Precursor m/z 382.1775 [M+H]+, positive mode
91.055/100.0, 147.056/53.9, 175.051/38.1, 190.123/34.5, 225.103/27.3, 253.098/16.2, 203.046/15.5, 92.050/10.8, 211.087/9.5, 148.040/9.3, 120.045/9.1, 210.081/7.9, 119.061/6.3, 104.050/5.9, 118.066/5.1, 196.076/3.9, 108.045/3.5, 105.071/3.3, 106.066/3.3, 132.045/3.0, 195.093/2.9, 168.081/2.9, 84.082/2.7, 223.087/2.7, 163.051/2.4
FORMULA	C21H23N3O4
FRAGMENTS	225.103 C14H13N2O+, 190.123 C12H16NO+, 175.051 C9H7N2O2+, 147.056 C8H7N2O+, 91.055 C7H7+
SMILES	c1cc2c(c(NC(=O)C(c3ccccc3)N3CCC(O)CC3)c1)OCC(=O)N2
INSTRUMENT	Bruker timsTOF Pro 2
COLLISION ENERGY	60 eV
